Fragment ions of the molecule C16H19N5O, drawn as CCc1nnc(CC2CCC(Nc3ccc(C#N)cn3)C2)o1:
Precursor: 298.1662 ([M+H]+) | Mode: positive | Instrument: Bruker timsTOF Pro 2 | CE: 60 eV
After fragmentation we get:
<mass>67.0548 71.0606 76.0185 77.0386 79.0547 81.0705 92.0369 93.0457 103.0295 113.0713 119.0487 120.0561</mass>
<int>6.8 15.9 14.6 8.9 21.9 30.9 5.3 7.7 100.0 37.1 7.6 52.5</int>
CCS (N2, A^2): 173.8
